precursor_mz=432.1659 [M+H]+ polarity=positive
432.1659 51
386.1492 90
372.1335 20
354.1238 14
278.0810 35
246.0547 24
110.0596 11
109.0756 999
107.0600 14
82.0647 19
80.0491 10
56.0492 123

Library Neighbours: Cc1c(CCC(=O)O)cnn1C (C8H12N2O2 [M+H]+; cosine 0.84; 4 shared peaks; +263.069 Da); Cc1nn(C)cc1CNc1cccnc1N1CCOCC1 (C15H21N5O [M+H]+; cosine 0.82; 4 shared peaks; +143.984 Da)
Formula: C23H21N5O4
Smiles: COC(=O)c1cccc(C#Cc2cccc(NC(=O)N3CCn4nnc(CO)c4C3)c2)c1
Instrument: Orbitrap ID-X
Collision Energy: NCE 15%
